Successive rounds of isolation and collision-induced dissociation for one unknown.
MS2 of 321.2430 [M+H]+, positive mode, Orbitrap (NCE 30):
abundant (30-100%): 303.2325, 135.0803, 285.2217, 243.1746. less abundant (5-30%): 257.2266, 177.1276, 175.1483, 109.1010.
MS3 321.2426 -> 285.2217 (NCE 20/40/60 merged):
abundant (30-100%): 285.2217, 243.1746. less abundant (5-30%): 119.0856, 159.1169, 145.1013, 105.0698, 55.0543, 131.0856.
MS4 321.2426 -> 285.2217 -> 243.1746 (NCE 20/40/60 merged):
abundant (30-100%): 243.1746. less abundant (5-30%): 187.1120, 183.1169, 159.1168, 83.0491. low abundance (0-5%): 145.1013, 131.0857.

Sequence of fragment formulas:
C20H33O3+ -(H4O2)-> C20H29O+ -(C3H6)-> C17H23O+
Predicted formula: C20H32O3. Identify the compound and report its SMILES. CC1=CC(=O)CC2C1(C)CCC(C)C2(C)CCC(C)CC(=O)O. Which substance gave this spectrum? DITERPENE DERIV 329.
